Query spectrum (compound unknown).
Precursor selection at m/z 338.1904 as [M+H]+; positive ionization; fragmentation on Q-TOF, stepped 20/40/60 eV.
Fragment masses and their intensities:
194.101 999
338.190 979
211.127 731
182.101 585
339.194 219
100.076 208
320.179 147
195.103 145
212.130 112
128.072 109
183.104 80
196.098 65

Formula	C17H27N3O2S
Groups	amide, thiazole
Smiles	CC(=O)NC(C)(C)C(=O)NCCc1nc(C2CCCCC2)cs1
